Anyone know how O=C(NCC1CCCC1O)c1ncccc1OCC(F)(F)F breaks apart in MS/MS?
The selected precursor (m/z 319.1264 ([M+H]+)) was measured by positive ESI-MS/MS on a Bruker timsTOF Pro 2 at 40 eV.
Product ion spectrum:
78.034  4
79.054  3
81.070  8
84.024  4
96.025  4
112.020  6
156.026  6
176.032  100
203.043  2
204.027  39
221.054  2
CCS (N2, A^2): 163.4
